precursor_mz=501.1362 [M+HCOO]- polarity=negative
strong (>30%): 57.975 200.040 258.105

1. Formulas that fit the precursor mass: C23H25ClN4O2S (-1.5 ppm), C16H30ClN4O5PS (+3.7 ppm), C19H23F6N2O2P (-4.7 ppm); 157 CHNOPSFCl formulas within 5 ppm
2. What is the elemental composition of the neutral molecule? C23H25ClN4O2S
3. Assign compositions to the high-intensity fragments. 57.975 CNS-
4. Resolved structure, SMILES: COc1ccc(NC(=O)CSC2=NC3(CCN(C)CC3)N=C2c2ccccc2)cc1Cl
5. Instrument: Orbitrap ID-X
6. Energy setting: NCE 60
